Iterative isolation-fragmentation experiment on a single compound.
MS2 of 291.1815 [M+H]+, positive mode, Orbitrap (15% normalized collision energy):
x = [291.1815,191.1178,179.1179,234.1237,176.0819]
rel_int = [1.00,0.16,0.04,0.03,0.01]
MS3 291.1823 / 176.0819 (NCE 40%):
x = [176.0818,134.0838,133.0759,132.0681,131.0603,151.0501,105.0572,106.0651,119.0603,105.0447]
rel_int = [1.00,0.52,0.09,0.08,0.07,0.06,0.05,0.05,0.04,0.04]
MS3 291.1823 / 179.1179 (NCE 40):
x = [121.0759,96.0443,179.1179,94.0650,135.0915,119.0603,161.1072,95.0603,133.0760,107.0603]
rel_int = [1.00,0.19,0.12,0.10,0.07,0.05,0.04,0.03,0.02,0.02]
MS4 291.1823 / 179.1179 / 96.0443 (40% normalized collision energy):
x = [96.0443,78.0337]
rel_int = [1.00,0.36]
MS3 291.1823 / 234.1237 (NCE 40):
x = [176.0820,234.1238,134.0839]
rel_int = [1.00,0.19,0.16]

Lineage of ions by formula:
C15H23N4O2+, minus C6H13NO gives C9H10N3O+
C15H23N4O2+, minus C5H8N2O gives C10H15N2O+, minus C5H9N gives C5H6NO+
C15H23N4O2+, minus C3H7N gives C12H16N3O2+
Deduce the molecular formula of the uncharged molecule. C15H22N4O2
Inferred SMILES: C1(C)CN(c2ccc(CNC(=O)NC3CC3)cn2)CCO1
